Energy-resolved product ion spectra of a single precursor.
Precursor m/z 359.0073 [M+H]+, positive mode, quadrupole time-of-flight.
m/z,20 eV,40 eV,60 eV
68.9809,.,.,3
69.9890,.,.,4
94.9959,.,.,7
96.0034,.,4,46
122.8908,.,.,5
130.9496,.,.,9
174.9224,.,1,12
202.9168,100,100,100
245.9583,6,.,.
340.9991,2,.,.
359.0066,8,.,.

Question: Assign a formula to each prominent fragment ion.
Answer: 202.9168 C6H4BrOS+; 174.9224 C5H4BrS+; 96.0034 C5H4S+
Question: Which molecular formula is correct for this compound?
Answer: C13H15BrN2O3S
Question: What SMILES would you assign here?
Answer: Cc1csc(C(=O)NC2CC(=O)N(C(C)C)C2=O)c1Br
Question: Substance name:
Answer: 3-bromo-N-[2,5-dioxo-1-(propan-2-yl)pyrrolidin-3-yl]-4-methylthiophene-2-carboxamide
